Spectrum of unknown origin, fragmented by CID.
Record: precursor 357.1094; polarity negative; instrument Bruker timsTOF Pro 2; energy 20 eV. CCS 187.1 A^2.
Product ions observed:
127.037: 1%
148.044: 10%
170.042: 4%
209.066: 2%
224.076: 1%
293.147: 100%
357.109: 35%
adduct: [M-H]-
formula: C16H20F2N2O3S
smiles: O=C(c1ccc(C(F)F)cc1)N1CC(S(=O)(=O)NC2CCCC2)C1
